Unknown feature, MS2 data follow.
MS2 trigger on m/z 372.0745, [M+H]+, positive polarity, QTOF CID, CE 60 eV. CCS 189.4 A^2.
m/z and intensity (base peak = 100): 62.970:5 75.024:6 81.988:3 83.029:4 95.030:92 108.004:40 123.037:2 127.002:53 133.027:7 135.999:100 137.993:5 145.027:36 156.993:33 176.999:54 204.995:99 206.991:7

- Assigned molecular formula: C14H12F3N5O2S
- Structure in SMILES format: NC(=O)c1cn(C2CN(C(=O)c3ccc(SC(F)(F)F)cc3)C2)nn1
- What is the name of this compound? 1-(1-{4-[(trifluoromethyl)sulfanyl]benzoyl}azetidin-3-yl)-1H-1,2,3-triazole-4-carboxamide
